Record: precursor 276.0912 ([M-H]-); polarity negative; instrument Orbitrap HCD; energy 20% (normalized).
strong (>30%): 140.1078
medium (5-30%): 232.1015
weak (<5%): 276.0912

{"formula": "C11H19NO5S", "neutral_losses": "CO2 (carbon dioxide) to 232.1015", "smiles": "CCCCCC(=O)N1CCS(=O)(=O)CC1C(=O)O"}
